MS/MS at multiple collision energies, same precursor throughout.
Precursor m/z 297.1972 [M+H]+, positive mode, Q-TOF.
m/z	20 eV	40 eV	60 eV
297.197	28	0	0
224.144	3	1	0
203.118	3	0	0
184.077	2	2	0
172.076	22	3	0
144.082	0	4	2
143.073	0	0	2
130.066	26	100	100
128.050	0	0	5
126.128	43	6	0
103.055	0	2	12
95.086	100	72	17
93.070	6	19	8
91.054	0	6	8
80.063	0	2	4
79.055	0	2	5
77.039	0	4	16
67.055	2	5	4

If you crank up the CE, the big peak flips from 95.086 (C7H11+) to 130.066 (C9H8N+).
- Main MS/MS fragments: 172.076 C11H10NO+, 130.066 C9H8N+, 126.128 C8H16N+, 95.086 C7H11+, 93.070 C7H9+, 77.039 C6H5+
- Best-fit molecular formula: C19H24N2O
- Inferred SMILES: c1cc2[nH]ccc2cc1CCC(=O)N(C)C(C1CC1)C1CC1
